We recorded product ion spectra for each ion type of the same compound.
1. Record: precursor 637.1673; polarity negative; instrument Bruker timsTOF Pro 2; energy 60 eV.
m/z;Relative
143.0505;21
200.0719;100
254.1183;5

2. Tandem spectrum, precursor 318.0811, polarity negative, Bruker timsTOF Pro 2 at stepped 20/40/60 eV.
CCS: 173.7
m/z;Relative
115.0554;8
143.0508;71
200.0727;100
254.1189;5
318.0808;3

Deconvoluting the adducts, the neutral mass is 319.0873 from 637.1673 as [2M-H]-; 319.0884 from 318.0811 as [M-H]-.
What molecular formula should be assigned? C16H17NO4S
Formula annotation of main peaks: from the [2M-H]- precursor, 254.1183 C16H16NO2-, 200.0719 C12H10NO2-, 143.0505 C10H7O-
Translate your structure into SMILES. CN(C(=O)c1cc2ccccc2cc1O)C1CCS(=O)(=O)C1
